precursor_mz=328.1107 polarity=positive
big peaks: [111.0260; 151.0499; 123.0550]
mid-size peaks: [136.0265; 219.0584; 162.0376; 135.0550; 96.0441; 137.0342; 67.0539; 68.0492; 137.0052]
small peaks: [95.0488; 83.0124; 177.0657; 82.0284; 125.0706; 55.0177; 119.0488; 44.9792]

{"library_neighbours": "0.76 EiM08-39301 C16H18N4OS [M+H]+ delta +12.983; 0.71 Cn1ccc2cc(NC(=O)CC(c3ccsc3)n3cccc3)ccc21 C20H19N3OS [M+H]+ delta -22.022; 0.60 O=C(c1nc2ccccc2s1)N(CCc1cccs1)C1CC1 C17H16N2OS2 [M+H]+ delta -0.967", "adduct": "[M+H]+", "formula": "C17H17N3O2S", "smiles": "COc1ccc(NC(=O)CC(c2ccsc2)n2cccc2)cn1", "instrument": "Orbitrap ID-X", "collision_energy": "NCE 60%"}
